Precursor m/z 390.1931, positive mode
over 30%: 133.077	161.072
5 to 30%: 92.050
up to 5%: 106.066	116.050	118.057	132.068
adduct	[M+H]+
neutral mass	389.1852
formula	C22H23N5O2
fragments	161.072 C9H9N2O+; 133.077 C8H9N2+; 116.050 C8H6N+; 92.050 C6H6N+
smiles	Cn1c(=O)n(CC(=O)N2CCN(Cc3ccc(C#N)cc3)CC2)c2ccccc21
instrument	Bruker timsTOF Pro 2
collision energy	60 eV
ccs	195.2
